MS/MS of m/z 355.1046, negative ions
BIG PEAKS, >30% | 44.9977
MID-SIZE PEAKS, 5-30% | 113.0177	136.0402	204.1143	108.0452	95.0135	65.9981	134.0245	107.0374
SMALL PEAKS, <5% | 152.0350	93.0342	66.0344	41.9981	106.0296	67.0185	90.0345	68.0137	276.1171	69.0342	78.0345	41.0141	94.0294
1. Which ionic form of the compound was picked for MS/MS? [M+HCOO]-
2. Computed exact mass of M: 310.1066
3. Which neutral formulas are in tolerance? C16H14N4O3 (-0.6 ppm), C8H16ClFN8O2 (-1.5 ppm), C11H17F3N4OS (-3.6 ppm), C11H23ClN4S2 (+3.6 ppm), C9H11FN10O2 (+4.4 ppm); 24 CHNOPSFCl formulas within 5 ppm
4. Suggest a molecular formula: C16H14N4O3
5. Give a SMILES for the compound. N(Cc1cnn2ccccc12)C(=O)Nc1ccc2c(c1)OCO2
6. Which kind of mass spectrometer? Orbitrap ID-X
7. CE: NCE 60
